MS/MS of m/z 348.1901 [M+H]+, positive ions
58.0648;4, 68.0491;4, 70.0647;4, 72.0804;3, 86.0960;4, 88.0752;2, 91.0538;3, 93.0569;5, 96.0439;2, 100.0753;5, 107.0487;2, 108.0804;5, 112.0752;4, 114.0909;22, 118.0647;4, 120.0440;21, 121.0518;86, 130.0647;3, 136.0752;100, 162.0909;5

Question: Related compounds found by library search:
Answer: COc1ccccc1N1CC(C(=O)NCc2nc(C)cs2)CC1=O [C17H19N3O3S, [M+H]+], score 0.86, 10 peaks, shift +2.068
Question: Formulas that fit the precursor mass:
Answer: C11H22FN9O3 (-0.4 ppm), C19H26FN3S (-0.9 ppm), C13H26ClN7O2 (-2.4 ppm), C21H27ClFN (+3.5 ppm), C18H25N3O4 (-4.8 ppm); 18 CHNOPSFCl formulas within 5 ppm
Question: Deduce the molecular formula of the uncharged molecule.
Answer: C18H25N3O4
Question: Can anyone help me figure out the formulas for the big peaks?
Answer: 162.0909 C10H12NO+; 136.0752 C8H10NO+; 121.0518 C7H7NO+; 120.0440 C7H6NO+; 114.0909 C6H12NO+
Question: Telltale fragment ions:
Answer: 100.0753 = methylene-morpholinium, 70.0647 = pyrrolinium (proline/pyrrolidine immonium)
Question: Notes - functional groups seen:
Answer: amide, lactam, methoxy, tertiary amine, benzene ring, morpholine
Question: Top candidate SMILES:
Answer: COc1ccccc1N1CC(C(=O)NCC2CN(C)CCO2)CC1=O
Question: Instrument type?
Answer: Orbitrap ID-X
Question: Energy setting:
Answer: 60% (normalized)
